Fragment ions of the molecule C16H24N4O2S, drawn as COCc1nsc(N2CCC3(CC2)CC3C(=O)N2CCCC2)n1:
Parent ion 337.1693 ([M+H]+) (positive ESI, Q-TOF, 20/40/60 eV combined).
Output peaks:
Ion m/z | I
---: | ---:
70.0659 | 4
72.0816 | 5
77.0395 | 5
84.0817 | 7
91.0550 | 4
93.0706 | 4
106.0656 | 5
121.0668 | 6
126.0126 | 3
127.0199 | 3
128.0282 | 15
139.0224 | 4
195.0594 | 11
208.0904 | 4
234.0701 | 8
236.0858 | 19
266.0965 | 7
305.1440 | 5
337.1704 | 100
